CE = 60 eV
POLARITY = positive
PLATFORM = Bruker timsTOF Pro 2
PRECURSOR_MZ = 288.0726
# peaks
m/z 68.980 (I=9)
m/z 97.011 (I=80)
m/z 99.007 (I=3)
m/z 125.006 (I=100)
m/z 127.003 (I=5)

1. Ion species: [M+H]+
2. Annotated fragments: 125.006 C6H5OS+, 97.011 C5H5S+, 68.980 C3HS+
3. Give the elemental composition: C12H17NO3S2
4. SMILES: Cc1cscc1C(=O)N1CCS(=O)(=O)C(C)C1C
5. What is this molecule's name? 2,3-dimethyl-4-(4-methylthiophene-3-carbonyl)-1lambda6-thiomorpholine-1,1-dione
